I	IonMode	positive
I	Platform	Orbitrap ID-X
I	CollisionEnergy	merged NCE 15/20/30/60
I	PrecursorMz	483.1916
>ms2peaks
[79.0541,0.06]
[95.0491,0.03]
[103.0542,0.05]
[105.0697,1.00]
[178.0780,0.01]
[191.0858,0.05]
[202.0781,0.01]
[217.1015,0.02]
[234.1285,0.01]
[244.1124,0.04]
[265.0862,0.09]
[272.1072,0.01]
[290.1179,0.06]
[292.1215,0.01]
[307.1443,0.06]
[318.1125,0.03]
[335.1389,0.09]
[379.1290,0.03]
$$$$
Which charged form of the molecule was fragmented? [M+H]+. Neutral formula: C29H26N2O5. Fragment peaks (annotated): 335.1389 C20H19N2O3+; 307.1443 C19H19N2O2+; 105.0697 C8H9+. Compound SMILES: Cc1noc(-c2ccc(-c3ccc(C4(C(=O)O)CC4)cc3)cc2)c1NC(=O)OC(C)c1ccccc1.
